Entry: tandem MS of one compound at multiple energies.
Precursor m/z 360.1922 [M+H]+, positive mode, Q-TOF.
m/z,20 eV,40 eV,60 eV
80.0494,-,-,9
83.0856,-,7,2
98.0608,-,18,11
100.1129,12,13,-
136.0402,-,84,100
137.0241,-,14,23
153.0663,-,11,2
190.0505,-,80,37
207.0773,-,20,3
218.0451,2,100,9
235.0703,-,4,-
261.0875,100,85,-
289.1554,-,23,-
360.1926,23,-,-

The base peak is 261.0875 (C13H13N2O4+) when the collision energy is low and 136.0402 (C7H6NO2+) when it is high.
Q: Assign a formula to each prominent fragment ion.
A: 289.1554 C16H21N2O3+; 261.0875 C13H13N2O4+; 218.0451 C11H8NO4+; 207.0773 C10H11N2O3+; 190.0505 C10H8NO3+; 153.0663 C7H9N2O2+; 136.0402 C7H6NO2+; 100.1129 C6H14N+
Q: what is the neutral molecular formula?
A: C19H25N3O4
Q: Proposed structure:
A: CN1CC(C(=O)Nc2ccc(C(=O)NC3CCCCC3)c(O)c2)CC1=O
